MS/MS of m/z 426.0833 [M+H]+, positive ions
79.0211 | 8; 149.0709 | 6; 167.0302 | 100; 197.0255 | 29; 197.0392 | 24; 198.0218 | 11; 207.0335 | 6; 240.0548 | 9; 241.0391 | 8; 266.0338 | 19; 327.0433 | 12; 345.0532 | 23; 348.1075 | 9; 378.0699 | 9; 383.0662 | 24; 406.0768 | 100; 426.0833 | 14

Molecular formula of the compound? C17H14F3N5O3S. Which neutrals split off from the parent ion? FH (hydrogen fluoride) to 406.0768. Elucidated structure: Cn1nnnc1-c1cccc(S(=O)(=O)NC(=O)Cc2ccc(C(F)(F)F)cc2)c1. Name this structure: N-[3-(1-methyl-1H-1,2,3,4-tetrazol-5-yl)benzenesulfonyl]-2-[4-(trifluoromethyl)phenyl]acetamide. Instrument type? Orbitrap ID-X. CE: 20% (normalized).
